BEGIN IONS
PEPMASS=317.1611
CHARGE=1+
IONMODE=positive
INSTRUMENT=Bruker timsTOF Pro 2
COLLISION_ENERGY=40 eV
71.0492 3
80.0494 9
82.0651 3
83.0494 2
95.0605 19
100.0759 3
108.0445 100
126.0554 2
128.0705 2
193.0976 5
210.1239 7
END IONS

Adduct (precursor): [M+H]+
Formula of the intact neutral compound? C16H20N4O3
Molecule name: N-{[(2S,3S)-2-(3-cyclopropyl-1,2,4-oxadiazol-5-yl)oxolan-3-yl]methyl}-3-methyl-1H-pyrrole-2-carboxamide
Q: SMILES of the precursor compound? Cc1cc[nH]c1C(=O)NCC1CCOC1c1nc(C2CC2)no1
